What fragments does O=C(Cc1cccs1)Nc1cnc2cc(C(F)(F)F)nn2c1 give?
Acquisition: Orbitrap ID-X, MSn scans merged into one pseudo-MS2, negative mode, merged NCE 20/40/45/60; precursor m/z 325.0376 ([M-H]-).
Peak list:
```text
m/z: 41.998 | h: 7 | id: CNO-
m/z: 65.014 | h: 3
m/z: 68.995 | h: 7 | id: CF3-
m/z: 94.996 | h: 5 | id: C5H3S-
m/z: 97.011 | h: 3 | id: C5H5S-
m/z: 122.990 | h: 4 | id: C6H3OS-
m/z: 132.043 | h: 13 | id: C6H4N4-
m/z: 158.022 | h: 3
m/z: 159.030 | h: 41
m/z: 160.012 | h: 3
m/z: 181.032 | h: 3 | id: C7H3F2N4-
m/z: 187.022 | h: 4
m/z: 201.038 | h: 19 | id: C7H4F3N4-
m/z: 227.017 | h: 11 | id: C8H2F3N4O-
m/z: 282.030 | h: 4
m/z: 325.035 | h: 100 | id: C13H8F3N4OS-
```
